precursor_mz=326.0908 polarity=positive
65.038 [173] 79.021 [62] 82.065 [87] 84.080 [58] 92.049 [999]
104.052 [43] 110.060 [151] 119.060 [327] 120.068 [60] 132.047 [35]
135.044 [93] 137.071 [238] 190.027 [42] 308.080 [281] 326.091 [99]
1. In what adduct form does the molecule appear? [M+H]+
2. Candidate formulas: C15H11F4N3O (-0.9 ppm), C9H19ClF3N3O2S (-1.0 ppm), C12H21ClNO5P (-3.3 ppm); 35 CHNOPSFCl formulas within 5 ppm
3. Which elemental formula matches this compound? C15H11F4N3O
4. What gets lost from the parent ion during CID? H2O (water) to 308.080
5. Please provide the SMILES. n1cnc(C2CC2)cc1C(=O)Nc1ccc(F)c(C(F)(F)F)c1
6. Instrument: Orbitrap ID-X
7. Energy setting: NCE 45
